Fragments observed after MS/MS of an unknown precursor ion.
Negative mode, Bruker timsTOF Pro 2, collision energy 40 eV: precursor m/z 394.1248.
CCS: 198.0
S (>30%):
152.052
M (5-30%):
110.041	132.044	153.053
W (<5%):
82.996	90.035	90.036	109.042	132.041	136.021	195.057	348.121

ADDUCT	[M+HCOO]-
FORMULA	C17H20FN3O2S
SMILES	CC(=O)Nc1ccc(F)c(C(=O)NC(C)c2csc(C(C)C)n2)c1
